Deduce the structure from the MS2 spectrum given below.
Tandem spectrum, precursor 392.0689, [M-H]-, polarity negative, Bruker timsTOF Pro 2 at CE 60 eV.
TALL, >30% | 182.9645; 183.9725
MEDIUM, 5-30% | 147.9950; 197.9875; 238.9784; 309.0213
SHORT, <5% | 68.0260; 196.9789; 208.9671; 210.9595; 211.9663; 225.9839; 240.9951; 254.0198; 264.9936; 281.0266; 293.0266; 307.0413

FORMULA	C17H17Cl2N5O2
GROUPS	amide, alcohol, benzene ring, indole, piperidine, aryl chloride
SMILES	O=C(c1cc2c(Cl)c(Cl)ccc2[nH]1)N1CCCC(O)(Cn2ccnn2)C1
